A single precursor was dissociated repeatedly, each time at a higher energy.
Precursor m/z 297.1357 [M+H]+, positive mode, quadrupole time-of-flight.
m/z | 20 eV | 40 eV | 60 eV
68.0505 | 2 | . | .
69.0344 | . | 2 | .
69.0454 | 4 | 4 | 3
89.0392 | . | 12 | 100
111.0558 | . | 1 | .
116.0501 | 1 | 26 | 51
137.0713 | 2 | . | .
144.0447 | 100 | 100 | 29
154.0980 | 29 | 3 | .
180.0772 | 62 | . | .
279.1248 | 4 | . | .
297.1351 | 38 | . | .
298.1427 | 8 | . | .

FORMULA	C16H16N4O2
SMILES	O=C(NC1CC(O)C1n1cccn1)c1cc2ccccc2[nH]1
